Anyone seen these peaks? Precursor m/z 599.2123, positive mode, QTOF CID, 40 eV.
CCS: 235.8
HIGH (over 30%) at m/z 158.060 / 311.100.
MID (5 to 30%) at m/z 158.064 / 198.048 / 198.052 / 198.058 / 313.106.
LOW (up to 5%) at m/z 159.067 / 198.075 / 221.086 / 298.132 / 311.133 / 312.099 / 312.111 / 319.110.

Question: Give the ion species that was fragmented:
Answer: [2M+Na]+
Question: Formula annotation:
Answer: C15H16N2O4
Question: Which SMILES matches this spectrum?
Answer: Cn1cc(C(=O)N2CCOCC2C(=O)O)c2ccccc21
